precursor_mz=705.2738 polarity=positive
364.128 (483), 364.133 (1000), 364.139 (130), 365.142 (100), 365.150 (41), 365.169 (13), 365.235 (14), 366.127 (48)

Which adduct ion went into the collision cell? [2M+Na]+. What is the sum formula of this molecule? C15H23N3O4S. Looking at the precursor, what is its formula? C30H46N6NaO8S2+. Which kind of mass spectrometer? Bruker timsTOF Pro 2. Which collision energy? 20 eV. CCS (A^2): 248.7.
